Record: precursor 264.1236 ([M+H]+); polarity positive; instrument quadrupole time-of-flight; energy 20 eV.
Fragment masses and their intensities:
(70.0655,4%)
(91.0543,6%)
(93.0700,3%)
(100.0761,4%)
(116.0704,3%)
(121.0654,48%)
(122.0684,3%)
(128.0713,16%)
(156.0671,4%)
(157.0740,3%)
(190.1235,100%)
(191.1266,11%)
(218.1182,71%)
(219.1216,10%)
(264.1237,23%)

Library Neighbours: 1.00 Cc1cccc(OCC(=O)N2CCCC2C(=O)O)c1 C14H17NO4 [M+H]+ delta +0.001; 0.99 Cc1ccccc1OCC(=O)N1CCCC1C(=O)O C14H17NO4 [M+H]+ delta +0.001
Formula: C14H17NO4
Fragments: 218.1182 C13H16NO2+; 190.1235 C12H16NO+; 121.0654 C8H9O+
Rdbe: 7
Groups: carboxylic acid, amide, benzene ring, pyrrolidine
Smiles: Cc1ccc(OCC(=O)N2CCCC2C(=O)O)cc1
